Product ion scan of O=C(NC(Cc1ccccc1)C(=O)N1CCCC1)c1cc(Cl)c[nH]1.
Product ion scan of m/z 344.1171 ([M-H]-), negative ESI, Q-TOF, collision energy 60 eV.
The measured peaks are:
pico 181.9887 intens. 3; pico 126.9830 intens. 21; pico 124.9905 intens. 4; pico 118.0653 intens. 7; pico 99.9962 intens. 46; pico 98.9885 intens. 100
CCS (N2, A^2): 187.9
